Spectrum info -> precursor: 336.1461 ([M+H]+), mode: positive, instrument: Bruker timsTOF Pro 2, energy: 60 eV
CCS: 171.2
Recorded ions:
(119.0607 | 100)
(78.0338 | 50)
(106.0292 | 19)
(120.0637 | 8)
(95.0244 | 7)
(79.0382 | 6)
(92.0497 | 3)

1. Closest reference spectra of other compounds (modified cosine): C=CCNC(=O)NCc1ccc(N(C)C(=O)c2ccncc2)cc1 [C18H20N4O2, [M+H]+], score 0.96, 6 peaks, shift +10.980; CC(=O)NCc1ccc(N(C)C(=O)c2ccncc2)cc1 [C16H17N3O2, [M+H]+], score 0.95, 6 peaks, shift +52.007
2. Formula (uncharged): C18H17N5O2
3. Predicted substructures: amide; benzene ring; pyridine; pyrazole
4. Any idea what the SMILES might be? CN(C(=O)c1ccncc1)c1ccc(CNC(=O)c2cc[nH]n2)cc1
